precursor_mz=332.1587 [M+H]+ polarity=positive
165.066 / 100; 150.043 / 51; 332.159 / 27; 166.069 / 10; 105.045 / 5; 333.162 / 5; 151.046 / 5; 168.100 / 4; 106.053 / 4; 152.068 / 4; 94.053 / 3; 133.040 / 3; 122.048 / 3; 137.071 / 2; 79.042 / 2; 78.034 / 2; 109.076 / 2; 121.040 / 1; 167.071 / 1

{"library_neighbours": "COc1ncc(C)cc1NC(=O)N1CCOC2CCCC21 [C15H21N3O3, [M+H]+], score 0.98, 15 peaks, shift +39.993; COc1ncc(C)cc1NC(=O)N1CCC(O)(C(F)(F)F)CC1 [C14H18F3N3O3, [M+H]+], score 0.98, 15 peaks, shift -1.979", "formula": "C15H20F3N3O2", "fragments": "168.100 C7H13F3N+; 165.066 C8H9N2O2+; 150.043 C7H6N2O2+; 106.053 C6H6N2+; 105.045 C6H5N2+", "rdbe": "6", "smiles": "N1(C(=O)Nc2cc(C)cnc2OC)CCC(C(F)(F)F)C1(C)C", "instrument": "Bruker timsTOF Pro 2", "collision_energy": "stepped 20/40/60 eV", "ccs": "179.0"}
